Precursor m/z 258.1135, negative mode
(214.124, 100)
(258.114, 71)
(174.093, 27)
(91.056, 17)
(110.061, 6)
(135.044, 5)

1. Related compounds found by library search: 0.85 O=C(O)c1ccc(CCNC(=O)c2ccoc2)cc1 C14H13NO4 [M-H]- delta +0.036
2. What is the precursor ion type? [M-H]-
3. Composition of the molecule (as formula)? C15H17NO3
4. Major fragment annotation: 214.124 C14H16NO-; 174.093 C11H12NO-; 135.044 C8H7O2-; 110.061 C6H8NO-; 91.056 C7H7-
5. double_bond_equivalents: 8
6. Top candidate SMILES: O=C(O)c1ccc(CCNC(=O)C2CC=CC2)cc1
7. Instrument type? Bruker timsTOF Pro 2
8. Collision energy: stepped 20/40/60 eV
9. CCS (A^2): 171.3
